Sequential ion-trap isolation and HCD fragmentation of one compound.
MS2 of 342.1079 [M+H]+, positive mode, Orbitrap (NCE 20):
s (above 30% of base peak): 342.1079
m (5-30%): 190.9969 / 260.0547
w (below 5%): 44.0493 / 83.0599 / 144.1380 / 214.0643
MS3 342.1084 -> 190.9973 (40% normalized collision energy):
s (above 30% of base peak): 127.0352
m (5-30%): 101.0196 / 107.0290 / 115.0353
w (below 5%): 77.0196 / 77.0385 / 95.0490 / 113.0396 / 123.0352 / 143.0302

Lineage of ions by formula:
C15H18F2N3O2S+ -(C8H13N3)-> C7H5F2O2S+
{"formula": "C15H17F2N3O2S", "smiles": "Cc1cnn(C2CCN(S(=O)(=O)c3cc(F)c(C)cc3F)C2)c1"}
